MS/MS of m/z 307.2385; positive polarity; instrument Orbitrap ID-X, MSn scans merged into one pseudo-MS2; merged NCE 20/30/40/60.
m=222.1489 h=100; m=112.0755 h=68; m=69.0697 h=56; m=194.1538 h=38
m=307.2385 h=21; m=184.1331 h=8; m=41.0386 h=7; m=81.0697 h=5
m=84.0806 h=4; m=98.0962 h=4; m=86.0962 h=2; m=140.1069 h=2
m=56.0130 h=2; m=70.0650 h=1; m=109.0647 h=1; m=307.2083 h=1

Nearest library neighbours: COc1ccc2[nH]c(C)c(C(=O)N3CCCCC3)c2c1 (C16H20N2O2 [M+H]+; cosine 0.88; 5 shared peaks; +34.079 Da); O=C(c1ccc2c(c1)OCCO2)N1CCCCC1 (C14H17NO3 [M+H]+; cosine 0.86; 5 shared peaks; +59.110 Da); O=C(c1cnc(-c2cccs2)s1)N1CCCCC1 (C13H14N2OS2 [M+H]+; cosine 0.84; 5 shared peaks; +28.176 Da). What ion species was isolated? [M+H]+. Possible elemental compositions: C11H30N8S (-0.6 ppm), C18H30N2O2 (+1.6 ppm), C15H31FN2O3 (-2.1 ppm), C16H35O3P (-3.8 ppm), C13H31ClN6 (+4.4 ppm); 6 CHNOPSFCl formulas within 5 ppm. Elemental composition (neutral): C18H30N2O2. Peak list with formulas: 222.1489 C13H20NO2+; 194.1538 C12H20NO+; 112.0755 C6H10NO+; 69.0697 C5H9+; 41.0386 C3H5+. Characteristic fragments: 84.0806 = tetrahydropyridinium (piperidine type). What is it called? 1-{[4-(1-piperidinylcarbonyl)cyclohexyl]carbonyl}piperidine. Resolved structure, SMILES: O=C(C1CCC(C(=O)N2CCCCC2)CC1)N1CCCCC1.
